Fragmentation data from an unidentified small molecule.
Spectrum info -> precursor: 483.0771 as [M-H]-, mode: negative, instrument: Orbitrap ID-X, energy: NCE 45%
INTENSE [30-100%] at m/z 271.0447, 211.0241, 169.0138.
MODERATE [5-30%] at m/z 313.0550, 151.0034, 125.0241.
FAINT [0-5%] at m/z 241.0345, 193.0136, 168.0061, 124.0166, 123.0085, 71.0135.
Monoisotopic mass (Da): 484.0853
Elemental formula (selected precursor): C20H19O14-
Give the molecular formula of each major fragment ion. 313.0550 C13H13O9-; 271.0447 C11H11O8-; 241.0345 C10H9O7-; 211.0241 C9H7O6-; 169.0138 C7H5O5-; 168.0061 C7H4O5-; 151.0034 C7H3O4-; 125.0241 C6H5O3-
Note: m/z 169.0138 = C7H5O5-
What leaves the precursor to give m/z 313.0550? C7H6O5
Which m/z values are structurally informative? 169.0138 = gallate
Which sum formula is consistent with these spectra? C20H20O14
Rings/DBs: 11
Chemical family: Tannins
Biosynthetic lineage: Shikimates and Phenylpropanoids; Phenolic acids (C6-C1); Gallotannins
Detected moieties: ester; phenol; alcohol; glycoside; benzene ring
In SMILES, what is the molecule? O=C(OCC1OC(OC(=O)c2cc(O)c(O)c(O)c2)C(O)C(O)C1O)c1cc(O)c(O)c(O)c1
